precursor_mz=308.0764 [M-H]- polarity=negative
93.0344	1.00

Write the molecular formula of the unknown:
C15H16FNO3S
Precursor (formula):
C15H15FNO3S-
Determine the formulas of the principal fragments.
93.0344 C6H5O-
Can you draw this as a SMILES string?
Cc1ccc(F)cc1S(=O)(=O)NCCOc1ccccc1
Instrument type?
Bruker timsTOF Pro 2
CE:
60 eV
Collision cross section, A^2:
170.1
